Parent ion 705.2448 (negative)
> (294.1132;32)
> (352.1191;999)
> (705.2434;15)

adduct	[2M-H]-
neutral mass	353.1263
formula	C20H19NO5
fragments	352.1191 C20H18NO5-, 294.1132 C18H16NO3-
smiles	O=C(O)COc1ccc(C(=O)N2CCC3(C2)OCc2ccccc23)cc1
instrument	Bruker timsTOF Pro 2
collision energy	20 eV
ccs	251.7
